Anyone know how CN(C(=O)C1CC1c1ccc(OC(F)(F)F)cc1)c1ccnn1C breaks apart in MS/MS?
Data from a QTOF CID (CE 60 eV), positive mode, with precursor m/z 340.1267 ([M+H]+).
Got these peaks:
mz,intensity,formula
96.0569,95,
97.0644,212,
109.0458,72,
112.0882,270,C5H10N3+
114.0473,67,
115.0550,999,
125.0392,64,C7H6FO+
130.0662,166,
133.0455,87,
142.0420,89,
143.0501,83,
145.0463,141,C7H7F2O+
156.0817,59,
158.0613,165,
211.0370,99,C11H6F3O+
227.0564,174,C11H8F3NO+
